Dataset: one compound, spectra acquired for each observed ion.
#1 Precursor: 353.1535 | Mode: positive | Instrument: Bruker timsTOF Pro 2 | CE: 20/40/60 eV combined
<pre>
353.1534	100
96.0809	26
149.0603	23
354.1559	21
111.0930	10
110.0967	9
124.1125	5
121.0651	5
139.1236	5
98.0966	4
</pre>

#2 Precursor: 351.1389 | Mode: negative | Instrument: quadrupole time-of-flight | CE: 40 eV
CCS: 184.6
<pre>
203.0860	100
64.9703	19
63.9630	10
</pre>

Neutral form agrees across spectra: 352.1462 from 353.1535 as [M+H]+; 352.1462 from 351.1389 as [M-H]-.
1. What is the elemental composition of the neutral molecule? C17H24N2O4S
2. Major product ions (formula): from the [M-H]- precursor, 203.0860 C8H15N2O2S-; 64.9703 HO2S-; 63.9630 O2S-
3. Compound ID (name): 3-{[1,3'-bipyrrolidine]-1'-sulfonyl}-4,5-dimethylbenzoic acid
4. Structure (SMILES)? Cc1cc(C(=O)O)cc(S(=O)(=O)N2CCC(N3CCCC3)C2)c1C
